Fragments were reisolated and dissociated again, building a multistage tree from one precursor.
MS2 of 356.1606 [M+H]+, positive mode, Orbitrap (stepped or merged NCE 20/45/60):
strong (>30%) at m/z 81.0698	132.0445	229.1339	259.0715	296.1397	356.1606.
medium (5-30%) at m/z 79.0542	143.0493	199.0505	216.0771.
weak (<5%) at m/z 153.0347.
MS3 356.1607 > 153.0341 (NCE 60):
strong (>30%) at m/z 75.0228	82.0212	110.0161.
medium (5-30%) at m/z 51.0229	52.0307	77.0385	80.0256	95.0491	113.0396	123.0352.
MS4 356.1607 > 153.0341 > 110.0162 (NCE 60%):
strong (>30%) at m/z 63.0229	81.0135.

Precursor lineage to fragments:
C19H22N3O4+ -(C8H17N3O3)-> C11H5O+
Formula: C19H21N3O4
Smiles: COC(=O)Cc1cc(=O)n(-c2ccc(C(=O)N3C4CCC3CC4)cc2)[nH]1
